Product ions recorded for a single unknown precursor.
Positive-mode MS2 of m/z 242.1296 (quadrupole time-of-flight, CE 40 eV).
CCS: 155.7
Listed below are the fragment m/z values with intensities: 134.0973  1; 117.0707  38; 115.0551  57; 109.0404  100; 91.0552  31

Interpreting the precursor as [M+H]+ gives M = 242.1296 - 1.0073, i.e. 241.1223 Da.
Mass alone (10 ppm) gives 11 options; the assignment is C14H15N3O, error +3.4 ppm, RDBE 9.
Identify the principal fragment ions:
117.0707 C9H9+, loss of C5H7N3O
115.0551 C9H7+, loss of C5H9N3O
109.0404 C5H5N2O+, loss of C9H11N
91.0552 C7H7+, loss of C7H9N3O; benzyl/tropylium
Fragment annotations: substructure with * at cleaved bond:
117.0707 *CC1Cc2ccccc21
115.0551 *CC1Cc2ccccc21
109.0404 *C(=O)c1cc(C)n[nH]1
91.0552 *Cc1ccccc1*
Assigned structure n1[nH]c(C(=O)NCC2Cc3ccccc32)cc1C; molecular formula C14H15N3O.
Remember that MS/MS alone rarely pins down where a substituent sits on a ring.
